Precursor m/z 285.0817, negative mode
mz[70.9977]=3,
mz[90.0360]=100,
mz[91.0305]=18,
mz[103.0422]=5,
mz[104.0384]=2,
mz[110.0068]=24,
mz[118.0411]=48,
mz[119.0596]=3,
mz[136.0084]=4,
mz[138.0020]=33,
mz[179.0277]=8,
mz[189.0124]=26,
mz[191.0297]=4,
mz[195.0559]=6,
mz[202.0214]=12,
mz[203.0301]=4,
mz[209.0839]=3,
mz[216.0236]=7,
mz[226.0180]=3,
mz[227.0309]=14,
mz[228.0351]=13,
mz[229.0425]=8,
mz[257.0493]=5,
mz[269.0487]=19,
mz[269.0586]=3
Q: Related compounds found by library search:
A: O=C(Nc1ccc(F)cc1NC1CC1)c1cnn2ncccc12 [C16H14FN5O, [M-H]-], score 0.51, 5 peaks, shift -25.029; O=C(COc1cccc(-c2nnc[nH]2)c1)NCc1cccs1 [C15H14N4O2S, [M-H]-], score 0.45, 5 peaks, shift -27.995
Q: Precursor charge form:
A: [M-H]-
Q: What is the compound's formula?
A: C14H14N4OS
Q: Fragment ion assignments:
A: 269.0487 C13H9N4OS-; 189.0124 C9H5N2OS-; 179.0277 C8H7N2OS-; 91.0305 C5H3N2-; 90.0360 C6H4N-
Q: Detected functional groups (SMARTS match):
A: thiophene, pyrazole, pyrimidine
Q: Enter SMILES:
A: CCn1nccc1C=Cc1nc(=O)c2c(C)csc2[nH]1
Q: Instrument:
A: Bruker timsTOF Pro 2
Q: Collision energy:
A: 60 eV
Q: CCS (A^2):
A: 172.2
